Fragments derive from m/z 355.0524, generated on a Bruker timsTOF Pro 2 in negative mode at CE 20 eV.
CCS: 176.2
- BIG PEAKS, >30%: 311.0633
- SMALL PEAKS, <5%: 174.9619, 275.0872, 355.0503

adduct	[M-H]-
neutral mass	356.0598
candidate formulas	C15H17ClN2O4S (-0.2 ppm), C14H14F5O3P (-1.1 ppm), C16H18ClO5P (+4.6 ppm); 148 CHNOPSFCl formulas within 10 ppm
formula	C15H17ClN2O4S
smiles	N1(S(=O)(=O)c2ccc(C(=O)O)c(Cl)c2)CCC(N2CC=CC2)C1
